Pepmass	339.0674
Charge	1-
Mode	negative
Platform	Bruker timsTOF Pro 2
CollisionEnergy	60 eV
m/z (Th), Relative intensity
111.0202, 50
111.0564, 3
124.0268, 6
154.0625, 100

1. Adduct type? [M-H]-
2. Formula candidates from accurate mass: C14H14ClFN4O3 (+2.4 ppm), C10H13ClN10S (+3.8 ppm), C22H13ClN2 (-6.0 ppm), C19H14ClFN2O (-9.4 ppm); 113 CHNOPSFCl formulas within 10 ppm
3. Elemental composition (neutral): C14H14ClFN4O3
4. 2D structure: O=C1NC(=O)C2(CCN(C(=O)NCc3c(F)cccc3Cl)C2)N1
